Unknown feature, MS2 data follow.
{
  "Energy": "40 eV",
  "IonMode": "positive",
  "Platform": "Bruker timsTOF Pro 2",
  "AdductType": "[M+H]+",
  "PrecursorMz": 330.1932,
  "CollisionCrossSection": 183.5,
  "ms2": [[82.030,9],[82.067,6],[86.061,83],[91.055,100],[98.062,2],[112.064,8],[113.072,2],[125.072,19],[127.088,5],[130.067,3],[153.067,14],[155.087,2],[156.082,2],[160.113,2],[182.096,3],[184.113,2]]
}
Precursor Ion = C17H24N5O2+
Diagnostic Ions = 91.055 = benzyl/tropylium
Formula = C17H23N5O2
Rdbe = 9
Groups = amide, benzene ring
Smiles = CCC(CNC(=O)c1cn(CC(=O)N(C)C)nn1)c1ccccc1
